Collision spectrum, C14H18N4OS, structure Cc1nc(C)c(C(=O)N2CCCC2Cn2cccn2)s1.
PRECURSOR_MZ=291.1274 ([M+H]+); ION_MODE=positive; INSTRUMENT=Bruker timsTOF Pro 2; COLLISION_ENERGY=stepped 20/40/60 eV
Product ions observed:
223.091 100 C11H15N2OS+
140.017 49 C6H6NOS+
112.022 26 C5H6NS+
291.128 8 C14H19N4OS+
70.996 4
